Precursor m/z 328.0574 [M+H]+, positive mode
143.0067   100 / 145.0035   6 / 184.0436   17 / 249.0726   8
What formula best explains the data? C15H15ClFNO2S. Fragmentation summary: 184.0436 C8H10NO2S+; 143.0067 C7H5ClF+. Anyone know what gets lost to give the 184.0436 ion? C7H6ClF. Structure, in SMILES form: Cc1ccc(NCc2ccc(Cl)c(F)c2)cc1S(C)(=O)=O. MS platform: Bruker timsTOF Pro 2. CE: 20 eV. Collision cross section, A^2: 177.2.
